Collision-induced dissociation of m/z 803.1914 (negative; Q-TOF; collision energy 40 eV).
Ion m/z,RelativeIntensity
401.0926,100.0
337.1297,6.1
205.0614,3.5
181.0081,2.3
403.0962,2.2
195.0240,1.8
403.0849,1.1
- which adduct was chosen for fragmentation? [2M-H]-
- Monoisotopic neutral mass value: 402.0998
- State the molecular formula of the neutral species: C18H18N4O5S
- Please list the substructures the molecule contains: amide; methoxy; sulfonamide; benzene ring
- Which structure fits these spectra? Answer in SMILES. c1(NC(C)=O)ccc(OC)c(NC(=O)CN2C=Nc3ccccc3S2(=O)=O)c1
